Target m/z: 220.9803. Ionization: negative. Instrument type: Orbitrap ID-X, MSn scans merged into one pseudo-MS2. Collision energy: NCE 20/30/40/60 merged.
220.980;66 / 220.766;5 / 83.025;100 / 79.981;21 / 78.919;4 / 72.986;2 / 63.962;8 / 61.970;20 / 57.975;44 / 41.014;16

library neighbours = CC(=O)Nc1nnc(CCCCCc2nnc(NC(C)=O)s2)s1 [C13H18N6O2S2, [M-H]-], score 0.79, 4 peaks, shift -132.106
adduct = [M-H]-
formula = C4H6N4O3S2
groups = amide, sulfonamide
name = acetazolamide
smiles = CC(=O)Nc1nnc(S(N)(=O)=O)s1
